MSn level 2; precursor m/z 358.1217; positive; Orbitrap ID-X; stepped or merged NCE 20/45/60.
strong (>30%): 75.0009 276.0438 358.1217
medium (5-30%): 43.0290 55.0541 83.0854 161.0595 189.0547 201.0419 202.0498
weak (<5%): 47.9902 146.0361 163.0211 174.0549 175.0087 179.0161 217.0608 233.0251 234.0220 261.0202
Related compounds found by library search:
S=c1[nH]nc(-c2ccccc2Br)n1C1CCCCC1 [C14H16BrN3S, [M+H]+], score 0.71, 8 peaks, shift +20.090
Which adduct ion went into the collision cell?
[M+H]+
What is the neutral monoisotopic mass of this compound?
357.1147
Formula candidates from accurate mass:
C18H19N3O3S (-0.8 ppm), C21H15F4N (+1.0 ppm), C10H21ClFN7O2S (-1.6 ppm), C18H17ClFN5 (-3.4 ppm), C11H16FN9O2S (+3.5 ppm); 42 CHNOPSFCl formulas within 5 ppm
What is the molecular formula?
C18H19N3O3S
Formula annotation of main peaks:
276.0438 C12H10N3O3S+; 83.0854 C6H11+; 55.0541 C4H7+
Predicted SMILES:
COc1ccc2oc(=O)c(-c3nnc(NC4CCCCC4)s3)cc2c1
Compound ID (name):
3-[5-(cyclohexylamino)-1,3,4-thiadiazol-2-yl]-6-methoxy-2H-chromen-2-one
